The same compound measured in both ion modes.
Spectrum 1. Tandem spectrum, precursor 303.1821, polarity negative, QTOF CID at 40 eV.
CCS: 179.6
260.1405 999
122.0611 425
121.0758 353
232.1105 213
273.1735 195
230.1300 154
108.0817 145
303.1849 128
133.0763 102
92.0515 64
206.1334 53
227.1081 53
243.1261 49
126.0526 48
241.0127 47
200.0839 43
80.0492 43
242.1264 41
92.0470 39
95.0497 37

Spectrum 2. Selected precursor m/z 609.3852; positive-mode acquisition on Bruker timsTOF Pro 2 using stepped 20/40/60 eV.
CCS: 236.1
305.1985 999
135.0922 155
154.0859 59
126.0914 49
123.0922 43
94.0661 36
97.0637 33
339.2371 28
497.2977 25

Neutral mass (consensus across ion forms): 304.1894 from 303.1821 as [M-H]-, 304.1890 from 609.3852 as [2M+H]+
1. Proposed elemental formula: C16H24N4O2
2. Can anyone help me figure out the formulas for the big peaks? from the [M-H]- precursor, 273.1735 C15H21N4O-; 260.1405 C14H18N3O2-; 232.1105 C12H14N3O2-; 122.0611 C7H8NO-; 121.0758 C7H9N2-
3. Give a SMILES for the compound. Cn1nc(C2CC2)cc1CNC(=O)C12CNCC1CCOC2
4. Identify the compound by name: rac-(3aR,7aR)-N-[(3-cyclopropyl-1-methyl-1H-pyrazol-5-yl)methyl]-octahydropyrano[3,4-c]pyrrole-3a-carboxamide
